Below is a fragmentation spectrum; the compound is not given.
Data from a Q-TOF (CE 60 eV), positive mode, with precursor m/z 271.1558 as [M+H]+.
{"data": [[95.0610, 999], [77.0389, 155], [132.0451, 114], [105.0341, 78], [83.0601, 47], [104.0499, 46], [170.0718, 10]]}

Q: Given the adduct [M+H]+, what is the neutral mass? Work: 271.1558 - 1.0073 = 270.1485 Da.
Candidates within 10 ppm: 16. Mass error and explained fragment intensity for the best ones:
C15H18N4O +1.7 ppm, 100%
C12H19FN4O2 -2.5 ppm, 99%
C8H15FN10 +7.4 ppm, 92%
Fragment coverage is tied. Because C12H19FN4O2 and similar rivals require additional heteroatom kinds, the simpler C15H18N4O is chosen (+1.7 ppm; RDBE 9).
Going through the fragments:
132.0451 C8H6NO+, loss of C7H13N3
105.0341 C7H5O+, loss of C8H14N4; benzoyl
95.0610 C5H7N2+, loss of C10H12N2O
83.0601 C4H7N2+, loss of C11H12N2O
77.0389 C6H5+, loss of C9H14N4O; phenyl
Cleavage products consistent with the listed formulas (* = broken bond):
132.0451 *CNc1ccccc1C(*)=O
105.0341 *C(=O)c1ccccc1*
95.0610 *Cc1nccn1C
83.0601 *c1nccn1C
Taken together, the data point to Cn1ccnc1CNc1ccccc1C(=O)NC1CC1 (C15H18N4O).
Remember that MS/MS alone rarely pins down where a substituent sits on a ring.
